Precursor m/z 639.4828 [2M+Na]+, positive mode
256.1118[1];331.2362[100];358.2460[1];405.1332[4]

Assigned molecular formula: C18H32N2O2
Assign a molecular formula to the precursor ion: C36H64N4NaO4+
MS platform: Bruker timsTOF Pro 2
Collision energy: 40 eV
CCS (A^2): 258.0
